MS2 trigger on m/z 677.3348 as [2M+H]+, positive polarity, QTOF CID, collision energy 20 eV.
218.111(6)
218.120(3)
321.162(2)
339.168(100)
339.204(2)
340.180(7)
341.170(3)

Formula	C20H22N2O3
Fragments	339.168 C20H23N2O3+
Smiles	O=C(NCC1(NC(=O)c2ccccc2)CCOCC1)c1ccccc1
